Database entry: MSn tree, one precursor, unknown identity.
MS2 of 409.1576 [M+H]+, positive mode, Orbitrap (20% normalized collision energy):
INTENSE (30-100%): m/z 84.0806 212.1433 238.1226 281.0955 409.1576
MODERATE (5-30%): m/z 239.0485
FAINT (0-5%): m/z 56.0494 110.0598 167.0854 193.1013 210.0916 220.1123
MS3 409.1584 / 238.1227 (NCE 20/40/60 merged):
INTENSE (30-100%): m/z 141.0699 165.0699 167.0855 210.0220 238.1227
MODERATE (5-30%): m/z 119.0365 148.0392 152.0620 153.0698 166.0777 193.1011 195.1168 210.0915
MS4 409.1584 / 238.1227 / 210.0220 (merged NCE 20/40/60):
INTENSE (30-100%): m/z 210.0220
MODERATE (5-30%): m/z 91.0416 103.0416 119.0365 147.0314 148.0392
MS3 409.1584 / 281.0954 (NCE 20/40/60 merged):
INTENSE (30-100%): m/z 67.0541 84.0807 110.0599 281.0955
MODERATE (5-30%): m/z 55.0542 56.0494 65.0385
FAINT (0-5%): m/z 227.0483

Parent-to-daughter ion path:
C23H25N2O3S+, minus C7H9NO2S gives C16H16NO+
C23H25N2O3S+, minus C10H8 gives C13H17N2O3S+
- What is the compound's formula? C23H24N2O3S
- Which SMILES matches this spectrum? c12ccccc1c(C1CCN(C(=O)Nc3cccc(S(C)(=O)=O)c3)CC1)ccc2
